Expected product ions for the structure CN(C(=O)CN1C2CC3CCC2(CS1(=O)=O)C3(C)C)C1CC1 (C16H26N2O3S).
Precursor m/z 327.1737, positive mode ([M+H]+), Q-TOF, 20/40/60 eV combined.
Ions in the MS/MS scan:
72.0812 10
77.0390 16
79.0547 15
81.0706 3
91.0551 26
93.0706 34
97.0893 3
105.0707 9
107.0865 46
109.1021 4
119.0737 4
128.1081 4
129.1033 13
133.1022 3
135.1178 40
164.1444 14
228.1059 71
230.1020 4
263.2124 6
327.1743 100
CCS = 173.3
